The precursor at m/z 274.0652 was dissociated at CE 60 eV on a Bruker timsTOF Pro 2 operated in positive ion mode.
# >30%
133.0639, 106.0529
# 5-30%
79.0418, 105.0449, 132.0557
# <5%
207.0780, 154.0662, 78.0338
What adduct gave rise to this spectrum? [M+H]+. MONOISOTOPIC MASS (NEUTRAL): 273.0572. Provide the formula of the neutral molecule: C13H11N3O2S. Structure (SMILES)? O=S(=O)(Nc1cccc2[nH]cnc12)c1ccccc1.
